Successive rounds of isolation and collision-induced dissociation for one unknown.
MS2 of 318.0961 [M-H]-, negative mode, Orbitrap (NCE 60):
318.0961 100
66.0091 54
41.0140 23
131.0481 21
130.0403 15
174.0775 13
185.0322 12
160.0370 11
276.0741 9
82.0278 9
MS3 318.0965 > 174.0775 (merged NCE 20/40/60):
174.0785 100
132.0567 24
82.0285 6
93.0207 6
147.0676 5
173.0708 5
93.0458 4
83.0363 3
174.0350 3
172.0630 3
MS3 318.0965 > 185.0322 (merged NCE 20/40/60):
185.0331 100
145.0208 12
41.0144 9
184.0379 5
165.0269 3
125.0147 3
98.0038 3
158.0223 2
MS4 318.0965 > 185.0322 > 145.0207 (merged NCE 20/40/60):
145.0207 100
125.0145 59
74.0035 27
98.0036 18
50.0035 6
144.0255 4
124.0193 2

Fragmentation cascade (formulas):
C15H11F3N5- -(C7H3F3)-> C8H8N5-
Suggest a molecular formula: C15H12F3N5
Top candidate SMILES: FC(F)(F)c1cccc(Nc2c3c(nc4ncnn24)CCC3)c1
